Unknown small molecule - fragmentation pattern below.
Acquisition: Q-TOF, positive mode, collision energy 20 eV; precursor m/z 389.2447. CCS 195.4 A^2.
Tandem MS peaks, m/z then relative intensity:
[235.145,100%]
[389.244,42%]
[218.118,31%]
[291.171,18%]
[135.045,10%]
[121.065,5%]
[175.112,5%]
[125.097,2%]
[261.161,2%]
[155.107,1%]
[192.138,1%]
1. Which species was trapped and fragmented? [M+H]+
2. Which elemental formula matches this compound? C22H32N2O4
3. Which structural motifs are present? methoxy, urea, benzene ring, pyrrolidine
4. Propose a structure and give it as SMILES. COc1cccc(C2CC(C)CN2C(=O)NC2CCOC3(CCOCC3)C2)c1
